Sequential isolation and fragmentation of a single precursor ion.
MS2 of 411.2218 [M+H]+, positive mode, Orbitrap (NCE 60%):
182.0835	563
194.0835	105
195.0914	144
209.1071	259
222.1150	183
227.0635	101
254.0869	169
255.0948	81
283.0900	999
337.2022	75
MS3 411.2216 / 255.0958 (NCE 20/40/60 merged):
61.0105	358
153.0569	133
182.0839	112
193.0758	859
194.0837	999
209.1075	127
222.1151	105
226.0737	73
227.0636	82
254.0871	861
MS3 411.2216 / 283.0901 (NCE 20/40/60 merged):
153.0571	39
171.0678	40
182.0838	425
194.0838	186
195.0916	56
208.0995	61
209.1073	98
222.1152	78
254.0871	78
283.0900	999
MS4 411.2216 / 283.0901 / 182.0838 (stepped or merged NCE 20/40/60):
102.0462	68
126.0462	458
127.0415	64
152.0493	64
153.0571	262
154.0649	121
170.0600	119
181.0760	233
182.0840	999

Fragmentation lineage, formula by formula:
C23H31N4OS+, minus C8H16N2O gives C15H15N2S+
C23H31N4OS+, minus C7H16N2 gives C16H15N2OS+, minus C4H5OS gives C12H10N2+
What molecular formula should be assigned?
C23H30N4OS
What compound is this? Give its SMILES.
CCCN1CCN(C(=O)c2ccc(-c3ccc(N4CCSCC4)nc3)cc2)CC1
Structure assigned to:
4-{5-[4-(4-PROPYLPIPERAZINE-1-CARBONYL)PHENYL]PYRIDIN-2-YL}THIOMORPHOLINE
